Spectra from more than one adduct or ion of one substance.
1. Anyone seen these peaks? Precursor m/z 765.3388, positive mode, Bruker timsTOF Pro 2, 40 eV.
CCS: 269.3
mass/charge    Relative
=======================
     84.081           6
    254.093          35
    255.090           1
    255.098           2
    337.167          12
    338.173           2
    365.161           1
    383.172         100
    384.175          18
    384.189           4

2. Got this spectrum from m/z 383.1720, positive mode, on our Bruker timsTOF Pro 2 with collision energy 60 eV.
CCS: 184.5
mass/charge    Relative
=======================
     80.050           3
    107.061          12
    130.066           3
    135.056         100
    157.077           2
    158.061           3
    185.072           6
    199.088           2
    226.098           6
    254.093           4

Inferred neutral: 382.1658 from 765.3388 as [2M+H]+, 382.1647 from 383.1720 as [M+H]+
FORMULA: C20H22N4O4
FRAGMENTS: from the [2M+H]+ precursor, 383.172 C20H23N4O4+; 337.167 C19H21N4O2+; 254.093 C14H12N3O2+; 84.081 C5H10N+
SMILES: Cc1ncc(C(=O)Nc2cccc(C(=O)N3CCCCC3C(=O)O)c2)c(C)n1
